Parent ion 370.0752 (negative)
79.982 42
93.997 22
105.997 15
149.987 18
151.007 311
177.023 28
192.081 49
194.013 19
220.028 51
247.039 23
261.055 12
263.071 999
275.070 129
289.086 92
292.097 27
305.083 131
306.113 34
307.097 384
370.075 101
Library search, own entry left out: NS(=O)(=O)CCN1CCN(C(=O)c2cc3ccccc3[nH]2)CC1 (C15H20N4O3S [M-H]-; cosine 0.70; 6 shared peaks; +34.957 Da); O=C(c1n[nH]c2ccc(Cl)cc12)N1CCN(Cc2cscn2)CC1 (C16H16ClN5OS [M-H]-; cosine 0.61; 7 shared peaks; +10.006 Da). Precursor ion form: [M-H]-. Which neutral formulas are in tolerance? C8H17ClF3N5O6 (+1.4 ppm), C14H18ClN5O3S (+1.6 ppm), C16H18FNO6S (-3.8 ppm), C10H16F2N5O6P (+5.0 ppm), C16H16ClF2N3O3 (-6.3 ppm); 132 CHNOPSFCl formulas within 10 ppm. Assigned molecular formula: C14H18ClN5O3S. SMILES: NS(=O)(=O)CCN1CCN(C(=O)c2n[nH]c3ccc(Cl)cc23)CC1. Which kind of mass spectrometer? Bruker timsTOF Pro 2. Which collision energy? 40 eV. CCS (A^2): 188.0.
